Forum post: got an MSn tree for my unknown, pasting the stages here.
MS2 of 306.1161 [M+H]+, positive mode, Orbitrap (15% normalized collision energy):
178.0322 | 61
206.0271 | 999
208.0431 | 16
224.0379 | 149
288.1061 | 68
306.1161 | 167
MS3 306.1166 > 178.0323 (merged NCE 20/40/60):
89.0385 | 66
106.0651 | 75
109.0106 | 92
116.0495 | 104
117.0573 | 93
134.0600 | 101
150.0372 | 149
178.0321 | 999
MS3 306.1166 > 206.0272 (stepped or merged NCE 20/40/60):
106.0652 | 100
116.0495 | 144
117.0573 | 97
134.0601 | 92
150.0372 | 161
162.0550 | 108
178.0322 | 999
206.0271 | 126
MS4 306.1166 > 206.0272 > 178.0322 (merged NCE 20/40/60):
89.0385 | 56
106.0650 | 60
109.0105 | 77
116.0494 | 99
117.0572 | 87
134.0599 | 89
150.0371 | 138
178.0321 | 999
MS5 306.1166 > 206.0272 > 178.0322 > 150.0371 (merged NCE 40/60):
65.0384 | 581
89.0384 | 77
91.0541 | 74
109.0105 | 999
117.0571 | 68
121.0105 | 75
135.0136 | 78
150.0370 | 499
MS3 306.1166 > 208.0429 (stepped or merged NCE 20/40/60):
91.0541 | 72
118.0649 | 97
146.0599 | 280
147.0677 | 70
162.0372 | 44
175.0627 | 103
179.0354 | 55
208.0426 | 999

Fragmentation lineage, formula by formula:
C16H20NO3S+ -(C7H12O2)-> C9H8NOS+
C16H20NO3S+ -(C6H12O)-> C10H8NO2S+ -(CO)-> C9H8NOS+ -(CO)-> C8H8NS+
C16H20NO3S+ -(C6H10O)-> C10H10NO2S+
What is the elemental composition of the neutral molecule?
C16H19NO3S
Structural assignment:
Cn1c(=O)c([S+]([O-])C2CCCCC2)c(O)c2ccccc21
